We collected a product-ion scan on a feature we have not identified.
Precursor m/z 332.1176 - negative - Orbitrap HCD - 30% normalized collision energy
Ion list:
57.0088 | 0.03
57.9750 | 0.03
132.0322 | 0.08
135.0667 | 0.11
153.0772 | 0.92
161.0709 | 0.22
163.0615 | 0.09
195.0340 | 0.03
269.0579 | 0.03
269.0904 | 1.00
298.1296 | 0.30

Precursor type [M-H]-; M(neutral) = 332.1176 + 1.0073 = 333.1249 Da.
The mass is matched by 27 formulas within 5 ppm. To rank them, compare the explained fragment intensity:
C15H19N5O2S -3.2 ppm, 98%
C15H16FN5O3 +3.5 ppm, 86%
C10H19F4N5OS +0.7 ppm, 73%
C12H17F2N5O4 0.0 ppm, 52%
C8H22ClFN7O2P +1.1 ppm, 47%
Peak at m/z 57.9750: consistent with CNS- from C15H19N5O2S, impossible for C15H16FN5O3.
Taking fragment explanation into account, C15H19N5O2S ranks highest (-3.2 ppm; RDBE 9).
The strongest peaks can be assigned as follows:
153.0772 C6H9N4O-, loss of C9H9NOS
135.0667 C6H7N4-, loss of C9H11NO2S
57.9750 CNS-, loss of C14H18N4O2
57.0088 CHN2O-, loss of C14H17N3OS
Interpreted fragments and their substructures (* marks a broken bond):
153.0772 *NNC(=O)c1cc(C)n(C)n1
57.0088 *NNC(*)=O
Note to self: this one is CCOc1ccc(NC(=S)NNC(=O)c2cc(C)n(C)n2)cc1, C15H19N5O2S.
